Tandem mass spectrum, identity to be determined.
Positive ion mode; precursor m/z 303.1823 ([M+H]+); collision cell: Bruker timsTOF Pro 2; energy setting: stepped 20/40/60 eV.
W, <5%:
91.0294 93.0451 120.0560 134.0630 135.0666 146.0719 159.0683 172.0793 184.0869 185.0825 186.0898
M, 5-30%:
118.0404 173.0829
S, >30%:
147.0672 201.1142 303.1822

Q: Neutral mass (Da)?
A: 302.1743
Q: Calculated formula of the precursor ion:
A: C16H23N4O2+
Q: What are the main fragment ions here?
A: 201.1142 C11H13N4+; 173.0829 C9H9N4+; 147.0672 C7H7N4+; 118.0404 C6H4N3+
Q: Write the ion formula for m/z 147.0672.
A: C7H7N4+
Q: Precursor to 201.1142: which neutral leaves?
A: C5H10O2
Q: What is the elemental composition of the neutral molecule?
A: C16H22N4O2
Q: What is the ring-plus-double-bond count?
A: 8
Q: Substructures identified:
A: aniline nitrogen, piperidine, pyrimidine
Q: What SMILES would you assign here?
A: c1nc(N2CCC(OCC3CCOC3)CC2)c2cc[nH]c2n1
Q: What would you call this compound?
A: 4-[(oxolan-3-yl)methoxy]-1-{7H-pyrrolo[2,3-d]pyrimidin-4-yl}piperidine
